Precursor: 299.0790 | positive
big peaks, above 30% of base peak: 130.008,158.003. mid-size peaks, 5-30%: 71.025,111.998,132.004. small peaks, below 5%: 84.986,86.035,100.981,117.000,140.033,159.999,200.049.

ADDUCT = [M+H]+
NEUTRAL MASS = 298.0711
CANDIDATE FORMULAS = C9H13F3N4O2S (+2.0 ppm), C9H11ClN8O2 (+8.0 ppm), C15H11FN4S (+9.7 ppm); 51 CHNOPSFCl formulas within 10 ppm
FORMULA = C9H13F3N4O2S
FRAGMENTS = 200.049 C7H10N3O2S+, 100.981 C2HN2OS+, 86.035 C2H4N3O+
GROUPS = amide; thioether; trifluoromethyl
SMILES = CCCn1c(SCC(=O)NCC(F)(F)F)n[nH]c1=O
NAME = 2-[(5-oxo-4-propyl-4,5-dihydro-1H-1,2,4-triazol-3-yl)sulfanyl]-N-(2,2,2-trifluoroethyl)acetamide
INSTRUMENT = Bruker timsTOF Pro 2
COLLISION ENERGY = 40 eV
CCS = 162.1
